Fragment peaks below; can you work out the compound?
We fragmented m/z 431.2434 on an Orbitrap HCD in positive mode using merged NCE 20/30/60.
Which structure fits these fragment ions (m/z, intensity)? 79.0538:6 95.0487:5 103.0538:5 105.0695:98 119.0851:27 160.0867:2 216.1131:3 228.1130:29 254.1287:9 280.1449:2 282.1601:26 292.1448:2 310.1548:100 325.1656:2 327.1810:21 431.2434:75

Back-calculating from [M+H]+, 431.2434 - 1.0073 yields a neutral mass of 430.2361 Da.
Even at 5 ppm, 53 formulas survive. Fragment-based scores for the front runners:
C26H30N4O2 -1.7 ppm, 100%
C17H32FN8O2P -2.0 ppm, 100%
C18H32ClFN8O -2.4 ppm, 100%
Candidate C26H30N4O2 preferred (-1.7 ppm, RDBE 14); candidates such as C17H32FN8O2P achieve the same coverage only with more heteroatom kinds.
The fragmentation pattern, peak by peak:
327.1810 C18H23N4O2+, loss of C8H8
310.1548 C18H20N3O2+, loss of C8H11N
282.1601 C17H20N3O+, loss of C9H11NO
254.1287 C15H16N3O+, loss of C11H15NO
228.1130 C13H14N3O+, loss of C13H17NO
105.0695 C8H9+, loss of C18H22N4O2
103.0538 C8H7+, loss of C18H24N4O2
95.0487 C6H7O+, loss of C20H24N4O
79.0538 C6H7+, loss of C20H24N4O2
Pieces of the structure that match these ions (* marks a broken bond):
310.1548 *C(=O)C1CCN(c2nccnc2Oc2ccc(CC)cc2)CC1
282.1601 *C1CCN(c2nccnc2Oc2ccc(CC)cc2)CC1
95.0487 *Oc1ccc(*)cc1
79.0538 *c1ccccc1
Verdict: CCc1ccc(Oc2nccnc2N2CCC(C(=O)NC(C)c3ccccc3)CC2)cc1 (formula C26H30N4O2).
